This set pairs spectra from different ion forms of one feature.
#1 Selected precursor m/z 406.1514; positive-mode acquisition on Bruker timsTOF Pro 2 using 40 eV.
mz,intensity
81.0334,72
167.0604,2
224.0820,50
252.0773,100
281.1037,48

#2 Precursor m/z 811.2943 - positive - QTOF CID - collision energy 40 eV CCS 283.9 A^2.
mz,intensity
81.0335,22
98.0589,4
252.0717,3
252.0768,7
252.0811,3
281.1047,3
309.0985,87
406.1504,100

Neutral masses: 405.1441 from 406.1514 as [M+H]+, 405.1435 from 811.2943 as [2M+H]+.
Which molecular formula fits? C21H19N5O4. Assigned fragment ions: from the [M+H]+ precursor, 281.1037 C15H13N4O2+, 252.0773 C14H10N3O2+, 224.0820 C13H10N3O+, 81.0334 C5H5O+. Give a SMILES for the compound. Cn1c(=O)[nH]c2ncc(-c3cccc(C(=O)NCC(=O)NCc4ccco4)c3)cc21.
